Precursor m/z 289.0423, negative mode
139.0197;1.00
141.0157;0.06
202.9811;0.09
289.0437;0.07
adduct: [M-H]-
candidate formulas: C11H15ClN2O3S (+1.3 ppm), C12H7F5N2O (+5.9 ppm), C11H9F3N2O4 (-6.4 ppm), C12H13F2O4P (-8.2 ppm), C9H14ClF3N2OS (+9.8 ppm); 60 CHNOPSFCl formulas within 10 ppm
formula: C11H15ClN2O3S
rdbe: 5
smiles: Clc1cc(NS(=O)(=O)N2CCOCC2)ccc1C
name: N-(3-chloro-4-methylphenyl)morpholine-4-sulfonamide
instrument: Bruker timsTOF Pro 2
collision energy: 40 eV
ccs: 162.6
